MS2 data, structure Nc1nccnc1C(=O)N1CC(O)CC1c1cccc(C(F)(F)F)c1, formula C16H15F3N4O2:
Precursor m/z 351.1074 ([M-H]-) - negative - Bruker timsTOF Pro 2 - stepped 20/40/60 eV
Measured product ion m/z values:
(94.0407,0.69)
(138.0306,0.64)
(138.0344,0.09)
(151.0629,0.11)
(161.0452,0.06)
(179.0539,0.05)
(179.0584,0.31)
(210.0529,0.04)
(229.0581,0.05)
(291.0509,0.15)
(333.0981,0.82)
(351.1069,1.00)
